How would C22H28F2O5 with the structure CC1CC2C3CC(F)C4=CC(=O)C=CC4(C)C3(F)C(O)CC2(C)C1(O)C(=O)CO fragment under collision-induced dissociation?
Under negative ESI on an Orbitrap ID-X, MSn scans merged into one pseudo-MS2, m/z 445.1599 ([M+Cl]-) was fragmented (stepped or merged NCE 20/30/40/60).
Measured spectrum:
>30%: 379.1709 445.1581 | 5-30%: 275.0704 305.1171 310.1001 | <5%: 290.0939 308.1045 323.1272 328.1104 343.1337 363.1392
